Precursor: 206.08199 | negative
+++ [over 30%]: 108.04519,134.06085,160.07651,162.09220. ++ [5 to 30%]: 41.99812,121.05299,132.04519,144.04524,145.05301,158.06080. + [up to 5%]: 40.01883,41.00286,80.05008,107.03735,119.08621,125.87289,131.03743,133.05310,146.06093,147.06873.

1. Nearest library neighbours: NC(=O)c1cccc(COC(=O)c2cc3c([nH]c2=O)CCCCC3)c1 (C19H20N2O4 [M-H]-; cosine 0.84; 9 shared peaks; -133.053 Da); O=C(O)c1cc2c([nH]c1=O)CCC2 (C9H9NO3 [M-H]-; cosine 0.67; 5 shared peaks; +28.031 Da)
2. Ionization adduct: [M-H]-
3. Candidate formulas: C9H15F2NS (-0.3 ppm), C11H13NO3 (-1.3 ppm), C5H14N5O2P (+3.6 ppm); 4 CHNOPSFCl formulas within 5 ppm
4. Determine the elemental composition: C11H13NO3
5. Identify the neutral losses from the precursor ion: CO2 (carbon dioxide) to 162.09220, CH2O2 (formic acid (or H2O + CO)) to 160.07651
6. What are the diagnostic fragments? 41.99812 = cyanate
7. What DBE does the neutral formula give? 6
8. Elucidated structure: O=C(O)c1cc2c([nH]c1=O)CCCCC2
9. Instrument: Orbitrap ID-X
10. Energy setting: NCE 60%
